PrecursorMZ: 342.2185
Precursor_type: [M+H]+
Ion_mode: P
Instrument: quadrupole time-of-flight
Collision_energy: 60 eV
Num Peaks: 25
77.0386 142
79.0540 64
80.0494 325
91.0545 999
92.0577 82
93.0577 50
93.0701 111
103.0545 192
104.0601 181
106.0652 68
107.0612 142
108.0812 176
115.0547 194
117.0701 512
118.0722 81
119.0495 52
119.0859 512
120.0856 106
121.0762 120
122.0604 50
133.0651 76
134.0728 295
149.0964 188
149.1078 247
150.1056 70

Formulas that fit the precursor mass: C14H33Cl2N5 (-0.2 ppm), C20H27N3O2 (+2.6 ppm), C19H32ClNO2 (-2.7 ppm), C13H32FN5S2 (+8.5 ppm), C17H28F5N (-8.7 ppm); 29 CHNOPSFCl formulas within 10 ppm
Provide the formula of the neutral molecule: C20H27N3O2
Q: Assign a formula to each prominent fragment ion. 149.1078 C9H13N2+, 134.0728 C7H8N3+, 119.0859 C9H11+, 117.0701 C9H9+, 115.0547 C9H7+, 103.0545 C8H7+, 91.0545 C7H7+, 80.0494 C5H6N+
Which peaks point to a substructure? 91.0545 = benzyl/tropylium; 77.0386 = phenyl
Proposed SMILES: CCC(c1ccncc1)N(C)C(=O)NC(C)c1cc(C)ccc1OC
